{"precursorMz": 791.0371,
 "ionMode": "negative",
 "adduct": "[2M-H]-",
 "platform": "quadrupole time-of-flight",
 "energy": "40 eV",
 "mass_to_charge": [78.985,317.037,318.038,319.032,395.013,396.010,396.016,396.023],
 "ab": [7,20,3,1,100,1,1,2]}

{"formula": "C13H17ClN2O6S2", "fragments": "78.985 CH3O2S-", "groups": "carboxylic acid; amide; sulfonamide; morpholine; thiophene; aryl chloride", "smiles": "CS(=O)(=O)N(CC(=O)O)CC1CN(C(=O)c2sccc2Cl)CCO1"}
